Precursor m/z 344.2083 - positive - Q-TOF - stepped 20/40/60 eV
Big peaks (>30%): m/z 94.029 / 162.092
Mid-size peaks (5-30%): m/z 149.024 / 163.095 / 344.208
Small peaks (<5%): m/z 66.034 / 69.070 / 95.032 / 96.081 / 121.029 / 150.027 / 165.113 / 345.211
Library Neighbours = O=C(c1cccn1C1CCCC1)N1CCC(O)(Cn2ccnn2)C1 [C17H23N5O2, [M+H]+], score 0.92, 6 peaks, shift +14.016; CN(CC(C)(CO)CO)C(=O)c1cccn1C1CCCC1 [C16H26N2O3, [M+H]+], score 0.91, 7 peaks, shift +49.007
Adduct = [M+H]+
Neutral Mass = 343.2008
Formula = C18H25N5O2
Precursor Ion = C18H26N5O2+
Smiles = O=C(c1cccn1C1CCCC1)N1CCCC(O)(Cn2ccnn2)C1
